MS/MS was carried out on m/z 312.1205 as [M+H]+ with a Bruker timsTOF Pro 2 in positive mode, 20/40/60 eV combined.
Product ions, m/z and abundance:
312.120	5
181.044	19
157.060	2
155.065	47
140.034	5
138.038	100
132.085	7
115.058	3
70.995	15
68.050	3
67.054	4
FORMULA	C14H21N3OS2
SMILES	CSC1CCC(NC(=O)NCc2csc(C3CC3)n2)C1
NAME	1-[(2-cyclopropyl-1,3-thiazol-4-yl)methyl]-3-[3-(methylsulfanyl)cyclopentyl]urea
